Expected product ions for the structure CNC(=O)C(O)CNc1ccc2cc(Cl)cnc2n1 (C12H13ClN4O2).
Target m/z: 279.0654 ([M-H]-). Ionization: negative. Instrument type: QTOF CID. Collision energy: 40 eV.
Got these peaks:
Masse 86.0249, Int. 6 C3H4NO2-
Masse 129.0454, Int. 41 C8H5N2-
Masse 151.0057, Int. 5
Masse 156.0564, Int. 74 C9H6N3-
Masse 163.0058, Int. 5 C8H4ClN2-
Masse 177.0226, Int. 7 C9H6ClN2-
Masse 178.0180, Int. 64 C8H5ClN3-
Masse 192.0338, Int. 100 C9H7ClN3-
Masse 202.0178, Int. 6 C10H5ClN3-
Masse 204.0337, Int. 4 C10H7ClN3-
Masse 220.0282, Int. 8 C10H7ClN3O-
